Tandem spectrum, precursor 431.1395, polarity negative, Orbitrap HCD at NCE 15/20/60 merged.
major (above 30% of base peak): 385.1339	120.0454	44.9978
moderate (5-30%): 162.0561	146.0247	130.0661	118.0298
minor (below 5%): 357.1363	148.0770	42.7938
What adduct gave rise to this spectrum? [M+HCOO]-
Candidate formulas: C19H22N4O3S (+0.1 ppm), C19H19F5N2O (-1.2 ppm), C14H25F2N2O6P (-1.4 ppm), C15H25ClF2N2O5 (-1.8 ppm), C16H28F2O4S2 (+4.1 ppm); 58 CHNOPSFCl formulas within 5 ppm
Molecular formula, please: C19H22N4O3S
Which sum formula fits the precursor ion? C20H23N4O5S-
Label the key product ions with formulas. 385.1339 C19H21N4O3S-, 162.0561 C9H8NO2-, 148.0770 C9H10NO-, 146.0247 C8H4NO2-, 130.0661 C9H8N-, 120.0454 C7H6NO-, 118.0298 C7H4NO-
Ring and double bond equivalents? 11
SMILES: c1csc(N2CCC(NC(=O)CN3C(=O)C(C)Oc4ccccc43)CC2)n1
